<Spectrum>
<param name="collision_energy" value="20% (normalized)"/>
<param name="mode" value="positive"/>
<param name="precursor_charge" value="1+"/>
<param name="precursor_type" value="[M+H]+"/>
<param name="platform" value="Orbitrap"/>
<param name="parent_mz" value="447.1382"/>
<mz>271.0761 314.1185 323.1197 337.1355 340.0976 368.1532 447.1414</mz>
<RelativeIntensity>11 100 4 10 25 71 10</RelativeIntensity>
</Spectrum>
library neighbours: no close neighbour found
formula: C22H23FN2O5S
smiles: CNC(=O)c1c(-c2ccc(F)cc2)oc2cc(N(CCO)S(C)(=O)=O)c(C3CC3)cc12
name: Nesbuvir
